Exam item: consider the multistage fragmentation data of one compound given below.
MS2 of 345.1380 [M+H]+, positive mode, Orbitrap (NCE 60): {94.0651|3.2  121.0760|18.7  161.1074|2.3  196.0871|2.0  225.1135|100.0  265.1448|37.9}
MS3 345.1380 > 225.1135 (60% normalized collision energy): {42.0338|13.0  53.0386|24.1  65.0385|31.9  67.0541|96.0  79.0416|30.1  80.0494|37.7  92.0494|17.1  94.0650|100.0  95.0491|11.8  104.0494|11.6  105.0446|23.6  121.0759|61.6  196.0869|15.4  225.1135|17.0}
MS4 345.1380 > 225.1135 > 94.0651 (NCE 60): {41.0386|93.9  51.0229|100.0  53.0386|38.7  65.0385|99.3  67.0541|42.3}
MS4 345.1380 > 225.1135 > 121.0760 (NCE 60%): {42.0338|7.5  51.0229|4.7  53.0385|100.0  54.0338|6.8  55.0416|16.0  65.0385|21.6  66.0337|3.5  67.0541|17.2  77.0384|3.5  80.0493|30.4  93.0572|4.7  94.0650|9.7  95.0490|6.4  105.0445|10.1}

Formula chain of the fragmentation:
C17H21N4O2S+ -(C4H8O2S)-> C13H13N4+ -(C6H4N2)-> C7H9N2+
{"formula": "C17H20N4O2S", "smiles": "CS(=O)(=O)C1CCN(c2nc(-c3cccnc3)nc3c2CCC3)C1"}
